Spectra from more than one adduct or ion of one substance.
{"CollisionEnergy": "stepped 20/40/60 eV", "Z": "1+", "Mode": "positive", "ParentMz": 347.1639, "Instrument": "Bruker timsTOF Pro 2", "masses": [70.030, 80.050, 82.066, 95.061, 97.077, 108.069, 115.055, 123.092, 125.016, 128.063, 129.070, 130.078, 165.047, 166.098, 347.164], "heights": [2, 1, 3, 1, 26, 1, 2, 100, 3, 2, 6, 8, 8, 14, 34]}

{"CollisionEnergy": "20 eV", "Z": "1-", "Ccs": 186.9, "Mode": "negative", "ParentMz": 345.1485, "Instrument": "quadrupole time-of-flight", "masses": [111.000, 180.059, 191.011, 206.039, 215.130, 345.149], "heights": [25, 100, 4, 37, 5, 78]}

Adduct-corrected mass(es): 346.1566 from 347.1639 as [M+H]+, 346.1558 from 345.1485 as [M-H]-.
Question: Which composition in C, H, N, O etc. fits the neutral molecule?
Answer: C18H23ClN4O
Question: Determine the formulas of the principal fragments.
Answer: from the [M+H]+ precursor, 166.098 C8H12N3O+, 165.047 C10H10Cl+, 130.078 C10H10+, 123.092 C7H11N2+, 97.077 C5H9N2+
Question: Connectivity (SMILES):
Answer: Cc1nn(C)cc1C(C)NC(=O)NC(c1ccc(Cl)cc1)C1CC1
Question: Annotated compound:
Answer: 1-[(4-chlorophenyl)(cyclopropyl)methyl]-3-[1-(1,3-dimethyl-1H-pyrazol-4-yl)ethyl]urea
